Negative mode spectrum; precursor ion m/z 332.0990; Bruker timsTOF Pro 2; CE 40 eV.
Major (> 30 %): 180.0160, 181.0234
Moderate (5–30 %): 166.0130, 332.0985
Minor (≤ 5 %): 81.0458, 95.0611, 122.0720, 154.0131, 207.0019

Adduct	[M-H]-
Neutral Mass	333.1060
Formula	C15H16FN5OS
Fragments	181.0234 C8H6FN2S-, 180.0160 C8H5FN2S-, 166.0130 C8H5FNS-, 154.0131 C7H5FNS-, 122.0720 C6H8N3-
Smiles	Cc1cc2sc(NC(=O)N(C)Cc3cnn(C)c3)nc2cc1F
